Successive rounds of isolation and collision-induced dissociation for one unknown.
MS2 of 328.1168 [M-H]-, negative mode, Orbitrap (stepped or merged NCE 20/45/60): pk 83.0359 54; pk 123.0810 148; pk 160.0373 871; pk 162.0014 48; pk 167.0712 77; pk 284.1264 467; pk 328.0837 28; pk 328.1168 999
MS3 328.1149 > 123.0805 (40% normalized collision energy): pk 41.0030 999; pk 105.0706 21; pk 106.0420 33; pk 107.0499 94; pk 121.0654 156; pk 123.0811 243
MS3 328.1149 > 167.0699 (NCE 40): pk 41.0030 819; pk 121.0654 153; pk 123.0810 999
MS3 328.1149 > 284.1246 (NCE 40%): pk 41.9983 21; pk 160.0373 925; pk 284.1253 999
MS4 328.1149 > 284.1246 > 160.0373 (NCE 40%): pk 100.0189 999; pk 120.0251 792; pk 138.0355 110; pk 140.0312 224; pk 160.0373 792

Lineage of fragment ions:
C16H17F3NO3- -(CO2)-> C15H17F3NO- -(C8H12O)-> C7H5F3N-
Determine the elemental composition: C16H18F3NO3. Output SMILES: O=C(O)CC1(CC(=O)Nc2ccc(C(F)(F)F)cc2)CCCC1. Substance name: (1-{2-oxo-2-[4-(trifluoromethyl)anilino]ethyl}cyclopentyl)acetic acid.
